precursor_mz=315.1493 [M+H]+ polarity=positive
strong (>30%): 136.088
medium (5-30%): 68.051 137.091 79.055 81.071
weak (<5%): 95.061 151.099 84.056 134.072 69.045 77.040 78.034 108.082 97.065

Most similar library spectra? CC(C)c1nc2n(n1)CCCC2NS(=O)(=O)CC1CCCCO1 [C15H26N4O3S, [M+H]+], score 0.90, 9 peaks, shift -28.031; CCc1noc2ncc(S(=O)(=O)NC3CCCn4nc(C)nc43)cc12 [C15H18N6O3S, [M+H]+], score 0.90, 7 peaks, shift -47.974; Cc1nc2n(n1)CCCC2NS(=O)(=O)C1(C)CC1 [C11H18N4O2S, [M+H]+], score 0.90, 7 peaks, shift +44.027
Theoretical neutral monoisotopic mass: 314.1413
Formula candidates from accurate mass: C21H18N2O (+0.4 ppm), C13H28ClO4P (+2.1 ppm), C13H22N4O3S (+2.4 ppm), C11H27N2O4PS (-2.8 ppm), C12H27ClN2O3S (-3.4 ppm); 39 CHNOPSFCl formulas within 10 ppm
Formula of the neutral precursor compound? C13H22N4O3S
Rings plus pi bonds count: 5
Structural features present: sulfonamide
Structure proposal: C1(CS(=O)(=O)NC2CCCn3nc(C)nc32)CCCCO1
Which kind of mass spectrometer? Bruker timsTOF Pro 2
Which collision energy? 60 eV
CCS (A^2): 169.3
